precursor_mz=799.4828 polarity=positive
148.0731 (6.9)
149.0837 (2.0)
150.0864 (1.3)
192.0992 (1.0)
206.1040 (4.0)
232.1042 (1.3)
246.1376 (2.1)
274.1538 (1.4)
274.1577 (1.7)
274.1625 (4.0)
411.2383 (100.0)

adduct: [2M+Na]+
neutral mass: 388.2474
formula: C21H32N4O3
fragments: 148.0731 C7H11NNaO+
smiles: CN(C)c1ncccc1OC1CCN(C(=O)C2COCCN2CC2CCC2)C1
instrument: Bruker timsTOF Pro 2
collision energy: 60 eV
ccs: 286.0
